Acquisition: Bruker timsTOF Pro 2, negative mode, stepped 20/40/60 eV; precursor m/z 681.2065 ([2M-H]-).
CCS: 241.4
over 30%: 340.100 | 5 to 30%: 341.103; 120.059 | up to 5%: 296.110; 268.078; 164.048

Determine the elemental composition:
C19H16FNO4
Can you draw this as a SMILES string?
O=C(O)CCc1ccc(OCc2coc(-c3cccc(F)c3)n2)cc1
